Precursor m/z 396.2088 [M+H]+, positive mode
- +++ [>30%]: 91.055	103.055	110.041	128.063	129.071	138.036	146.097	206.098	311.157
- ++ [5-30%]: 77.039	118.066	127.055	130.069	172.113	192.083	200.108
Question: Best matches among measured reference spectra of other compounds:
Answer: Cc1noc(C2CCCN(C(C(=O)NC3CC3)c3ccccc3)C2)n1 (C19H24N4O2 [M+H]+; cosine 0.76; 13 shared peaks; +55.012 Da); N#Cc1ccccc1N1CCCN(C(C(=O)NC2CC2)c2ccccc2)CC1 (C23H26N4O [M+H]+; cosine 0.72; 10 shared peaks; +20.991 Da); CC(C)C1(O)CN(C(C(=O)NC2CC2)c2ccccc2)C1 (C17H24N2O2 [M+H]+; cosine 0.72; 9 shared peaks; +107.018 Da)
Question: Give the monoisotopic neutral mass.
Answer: 395.2009
Question: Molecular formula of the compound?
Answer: C23H26FN3O2
Question: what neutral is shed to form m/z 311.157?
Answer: C4H7NO
Question: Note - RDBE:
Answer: 12
Question: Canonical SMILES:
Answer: O=C(Nc1ccc(F)cc1)C1CCN(C(C(=O)NC2CC2)c2ccccc2)CC1
Question: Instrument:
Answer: Bruker timsTOF Pro 2
Question: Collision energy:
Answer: 60 eV
Question: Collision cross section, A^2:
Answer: 200.3
